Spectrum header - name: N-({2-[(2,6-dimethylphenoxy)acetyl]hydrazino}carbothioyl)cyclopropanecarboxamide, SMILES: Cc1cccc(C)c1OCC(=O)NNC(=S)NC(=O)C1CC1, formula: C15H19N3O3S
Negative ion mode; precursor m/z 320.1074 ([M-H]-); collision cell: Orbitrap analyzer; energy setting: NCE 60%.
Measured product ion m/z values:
strong (>30%): 121.0653
medium (5-30%): 57.9752 96.0198 109.0402
weak (<5%): 68.0136 113.9888 165.0536
